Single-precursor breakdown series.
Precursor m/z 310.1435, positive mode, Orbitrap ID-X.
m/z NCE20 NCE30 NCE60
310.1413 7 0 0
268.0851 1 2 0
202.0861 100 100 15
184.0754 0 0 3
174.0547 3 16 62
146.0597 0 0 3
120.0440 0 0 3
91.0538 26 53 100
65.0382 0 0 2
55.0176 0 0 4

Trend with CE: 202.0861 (C12H12NO2+) dominant early, 91.0538 (C7H7+) dominant late.
Question: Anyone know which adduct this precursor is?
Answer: [M+H]+
Question: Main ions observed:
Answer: 202.0861 C12H12NO2+; 174.0547 C10H8NO2+; 91.0538 C7H7+
Question: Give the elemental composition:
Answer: C19H19NO3
Question: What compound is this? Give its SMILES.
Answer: O=c1c(CCCOCc2ccccc2)c(O)[nH]c2ccccc12
